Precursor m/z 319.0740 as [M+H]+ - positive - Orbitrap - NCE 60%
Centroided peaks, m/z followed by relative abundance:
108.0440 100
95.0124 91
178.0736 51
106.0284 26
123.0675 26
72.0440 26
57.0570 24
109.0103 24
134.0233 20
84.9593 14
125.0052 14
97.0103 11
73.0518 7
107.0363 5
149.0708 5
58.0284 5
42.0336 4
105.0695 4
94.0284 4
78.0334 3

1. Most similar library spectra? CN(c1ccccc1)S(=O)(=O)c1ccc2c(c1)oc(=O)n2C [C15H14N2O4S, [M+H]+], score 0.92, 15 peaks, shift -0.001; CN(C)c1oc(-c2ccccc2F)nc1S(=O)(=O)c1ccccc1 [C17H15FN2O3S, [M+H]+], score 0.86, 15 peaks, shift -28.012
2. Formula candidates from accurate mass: C15H14N2O4S (-2.2 ppm), C17H15ClO4 (+2.6 ppm), C13H8F2N6O2 (-3.0 ppm), C11H17ClF2O6 (-4.6 ppm), C9H19ClN2O6S (+4.7 ppm); 39 CHNOPSFCl formulas within 5 ppm
3. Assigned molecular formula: C15H14N2O4S
4. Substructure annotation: sulfone, benzene ring, furan
5. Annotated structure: CN(C)c1oc(-c2ccco2)nc1S(=O)(=O)c1ccccc1
